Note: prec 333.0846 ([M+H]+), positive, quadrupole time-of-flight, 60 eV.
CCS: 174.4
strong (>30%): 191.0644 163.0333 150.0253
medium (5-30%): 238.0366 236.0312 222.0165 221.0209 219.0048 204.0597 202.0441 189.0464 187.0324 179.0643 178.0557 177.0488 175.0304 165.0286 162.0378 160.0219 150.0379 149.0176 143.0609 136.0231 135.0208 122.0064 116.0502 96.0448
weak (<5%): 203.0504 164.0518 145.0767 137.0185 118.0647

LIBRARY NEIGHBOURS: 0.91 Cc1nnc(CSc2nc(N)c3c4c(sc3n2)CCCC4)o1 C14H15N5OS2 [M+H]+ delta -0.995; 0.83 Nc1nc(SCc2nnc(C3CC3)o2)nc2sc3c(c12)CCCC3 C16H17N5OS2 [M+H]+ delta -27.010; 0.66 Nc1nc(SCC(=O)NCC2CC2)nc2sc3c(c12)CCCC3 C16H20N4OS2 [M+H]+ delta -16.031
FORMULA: C15H16N4OS2
FRAGMENTS: 236.0312 C10H10N3S2+, 222.0165 C9H8N3S2+, 221.0209 C10H9N2S2+, 219.0048 C10H7N2S2+, 204.0597 C10H10N3S+, 191.0644 C10H11N2S+, 189.0464 C10H9N2S+, 187.0324 C10H7N2S+
SMILES: Cc1cc(CSc2nc(N)c3c4c(sc3n2)CCCC4)no1
